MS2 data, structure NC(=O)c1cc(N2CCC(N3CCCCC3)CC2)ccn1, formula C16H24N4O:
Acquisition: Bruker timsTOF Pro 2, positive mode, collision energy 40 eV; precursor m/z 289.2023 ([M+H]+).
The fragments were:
strong (>30%): 204.114 [C11H14N3O+] 159.092 [C10H11N2+] 150.067 [C7H8N3O+]
medium (5-30%): 176.082 [C9H10N3O+] 105.045 [C6H5N2+] 133.040 [C7H5N2O+] 161.108 [C10H13N2+] 148.051 [C7H6N3O+]
Collision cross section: 167.8
